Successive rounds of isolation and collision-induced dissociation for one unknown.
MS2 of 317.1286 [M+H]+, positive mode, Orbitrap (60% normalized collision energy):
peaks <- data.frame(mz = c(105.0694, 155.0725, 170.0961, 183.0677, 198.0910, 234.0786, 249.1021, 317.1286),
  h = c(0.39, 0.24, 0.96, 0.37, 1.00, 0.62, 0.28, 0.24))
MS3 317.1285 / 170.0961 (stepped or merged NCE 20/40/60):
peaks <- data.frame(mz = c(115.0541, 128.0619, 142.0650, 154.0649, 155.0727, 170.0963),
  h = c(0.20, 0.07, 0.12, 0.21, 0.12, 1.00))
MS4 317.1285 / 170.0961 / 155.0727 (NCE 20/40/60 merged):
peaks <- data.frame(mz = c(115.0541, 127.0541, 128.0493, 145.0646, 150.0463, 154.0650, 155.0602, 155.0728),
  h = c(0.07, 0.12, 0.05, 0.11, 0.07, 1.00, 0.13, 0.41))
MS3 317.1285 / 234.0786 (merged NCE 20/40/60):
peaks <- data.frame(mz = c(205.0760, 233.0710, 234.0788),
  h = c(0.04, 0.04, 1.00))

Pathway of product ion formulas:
C20H17N2O2+, minus C5H7O gives C15H10N2O+
formula: C20H16N2O2
smiles: Cc1ccc(-n2c(-c3ccco3)nc3ccccc3c2=O)c(C)c1
